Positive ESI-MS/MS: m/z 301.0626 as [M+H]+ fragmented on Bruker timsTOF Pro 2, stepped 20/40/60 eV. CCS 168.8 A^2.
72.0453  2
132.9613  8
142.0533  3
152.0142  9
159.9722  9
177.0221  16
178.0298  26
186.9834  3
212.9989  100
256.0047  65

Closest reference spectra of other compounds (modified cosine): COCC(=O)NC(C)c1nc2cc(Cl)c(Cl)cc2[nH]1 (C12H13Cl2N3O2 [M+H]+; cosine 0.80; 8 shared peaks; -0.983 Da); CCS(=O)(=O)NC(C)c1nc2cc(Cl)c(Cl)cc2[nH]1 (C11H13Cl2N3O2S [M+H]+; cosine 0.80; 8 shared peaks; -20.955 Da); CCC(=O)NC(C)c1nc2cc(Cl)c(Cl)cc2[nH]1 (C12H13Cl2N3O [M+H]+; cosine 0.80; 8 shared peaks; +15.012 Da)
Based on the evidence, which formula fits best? C12H14Cl2N4O
2D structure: CC(NC(=O)N(C)C)c1nc2cc(Cl)c(Cl)cc2[nH]1
Any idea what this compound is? 1-[1-(5,6-dichloro-1H-1,3-benzodiazol-2-yl)ethyl]-3,3-dimethylurea
